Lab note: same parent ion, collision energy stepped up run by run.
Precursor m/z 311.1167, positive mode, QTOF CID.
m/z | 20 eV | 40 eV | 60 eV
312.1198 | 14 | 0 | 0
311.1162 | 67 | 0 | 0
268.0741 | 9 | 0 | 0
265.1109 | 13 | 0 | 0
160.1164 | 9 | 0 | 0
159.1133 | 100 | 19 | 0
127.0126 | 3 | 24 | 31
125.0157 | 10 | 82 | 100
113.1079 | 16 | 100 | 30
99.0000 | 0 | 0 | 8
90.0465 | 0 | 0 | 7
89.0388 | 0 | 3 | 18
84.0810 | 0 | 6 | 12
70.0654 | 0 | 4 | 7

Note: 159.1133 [C7H15N2O2+] is the top peak at low CE, replaced by 125.0157 [C7H6Cl+] once the energy is high.
adduct: [M+H]+
formula: C15H19ClN2O3
smiles: C(C(=O)N1CCN(C(C)C(=O)O)CC1)c1ccccc1Cl
